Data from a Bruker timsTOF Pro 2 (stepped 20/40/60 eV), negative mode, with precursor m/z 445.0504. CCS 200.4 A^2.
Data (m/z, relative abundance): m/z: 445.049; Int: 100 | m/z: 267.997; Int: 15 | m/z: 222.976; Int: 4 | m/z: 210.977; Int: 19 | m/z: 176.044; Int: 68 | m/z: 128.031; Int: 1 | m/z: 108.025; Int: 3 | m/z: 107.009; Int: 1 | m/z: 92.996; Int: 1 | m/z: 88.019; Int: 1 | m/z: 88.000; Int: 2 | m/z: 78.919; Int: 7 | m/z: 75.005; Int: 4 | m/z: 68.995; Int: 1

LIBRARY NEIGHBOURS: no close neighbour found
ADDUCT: [M-H]-
NEUTRAL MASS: 446.0565
FORMULA: C17H18BrF3N4O2
FRAGMENTS: 267.997 C11H11BrNO2-; 222.976 C10H8BrO-; 176.044 C6H5F3N3-; 78.919 Br-
SMILES: O=C(NCC(CO)Cc1ccc(Br)cc1)c1nnn(C2CC2)c1C(F)(F)F
